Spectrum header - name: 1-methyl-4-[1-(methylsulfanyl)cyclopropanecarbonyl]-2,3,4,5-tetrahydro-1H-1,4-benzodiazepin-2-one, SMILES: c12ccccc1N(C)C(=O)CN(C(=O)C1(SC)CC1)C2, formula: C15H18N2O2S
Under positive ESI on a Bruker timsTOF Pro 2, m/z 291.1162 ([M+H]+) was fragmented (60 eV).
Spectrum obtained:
{65.040 (rel. int. 7); 70.996 (rel. int. 36) "C3H3S+"; 72.004 (rel. int. 32) "C3H4S+"; 77.040 (rel. int. 8) "C6H5+"; 85.012 (rel. int. 10) "C4H5S+"; 87.027 (rel. int. 43) "C4H7S+"; 91.055 (rel. int. 100) "C7H7+"; 93.071 (rel. int. 8) "C7H9+"; 117.058 (rel. int. 5) "C8H7N+"; 118.065 (rel. int. 8) "C8H8N+"; 120.081 (rel. int. 62) "C8H10N+"}
